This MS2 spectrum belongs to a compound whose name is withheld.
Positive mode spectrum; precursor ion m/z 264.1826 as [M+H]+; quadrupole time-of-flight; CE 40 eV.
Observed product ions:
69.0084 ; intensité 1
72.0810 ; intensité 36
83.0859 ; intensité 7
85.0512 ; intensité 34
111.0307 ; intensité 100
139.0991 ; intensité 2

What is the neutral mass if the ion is [M+H]+? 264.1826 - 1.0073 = 263.1753 Da.
Elemental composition C13H21N5O (+2.7 ppm, RDBE 6), picked from 6 formulas within 10 ppm.
Interpretation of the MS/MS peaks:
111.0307 C3H3N4O+, loss of C10H19N
85.0512 C2H5N4+, loss of C11H17NO
83.0859 C6H11+, loss of C7H11N5O
72.0810 C4H10N+, loss of C9H12N4O
Fragment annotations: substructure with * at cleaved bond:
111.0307 *C(=O)Nc1ncn(*)n1
85.0512 *Nc1ncn(*)n1
83.0859 *C1CCCCC1
72.0810 *NC1CC1C
Identified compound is 1-(1-cyclohexyl-1H-1,2,4-triazol-3-yl)-3-(2-methylcyclopropyl)urea; C13H21N5O; CC1CC1NC(=O)Nc1ncn(C2CCCCC2)n1
